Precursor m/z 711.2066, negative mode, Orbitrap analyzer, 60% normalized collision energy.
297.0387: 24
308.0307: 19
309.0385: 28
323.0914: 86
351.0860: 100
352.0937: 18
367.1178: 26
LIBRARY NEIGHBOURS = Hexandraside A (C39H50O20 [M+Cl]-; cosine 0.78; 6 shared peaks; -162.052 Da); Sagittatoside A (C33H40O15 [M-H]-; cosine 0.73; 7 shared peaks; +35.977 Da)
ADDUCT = [M+Cl]-
FORMULA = C33H40O15
PRECURSOR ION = C33H40ClO15-
NP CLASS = Shikimates and Phenylpropanoids / Flavonoids / Flavonols
SMILES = COc1ccc(-c2oc3c(CC=C(C)C)c(OC4OC(CO)C(O)C(O)C4O)cc(O)c3c(=O)c2OC2OC(C)C(O)C(O)C2O)cc1
NAME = Icariin
